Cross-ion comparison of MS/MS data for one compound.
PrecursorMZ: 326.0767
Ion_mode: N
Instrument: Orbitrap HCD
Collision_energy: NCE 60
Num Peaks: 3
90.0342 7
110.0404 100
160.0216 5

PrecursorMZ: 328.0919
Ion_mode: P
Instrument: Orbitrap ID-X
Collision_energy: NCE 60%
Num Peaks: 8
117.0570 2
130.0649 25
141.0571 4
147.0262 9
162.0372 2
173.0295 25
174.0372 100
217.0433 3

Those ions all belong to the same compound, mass 327.0840 from 326.0767 as [M-H]-, 327.0846 from 328.0919 as [M+H]+.
{"formula": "C17H14FN3OS", "fragments": "from the [M+H]+ precursor, 217.0433 C11H9N2OS+, 174.0372 C10H8NS+, 173.0295 C10H7NS+", "smiles": "O=C(NCc1cccnc1-c1cccs1)Nc1ccccc1F"}
